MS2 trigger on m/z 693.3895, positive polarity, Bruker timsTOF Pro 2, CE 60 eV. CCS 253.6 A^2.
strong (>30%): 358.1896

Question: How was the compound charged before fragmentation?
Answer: [2M+Na]+
Question: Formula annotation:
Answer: C21H25N3O
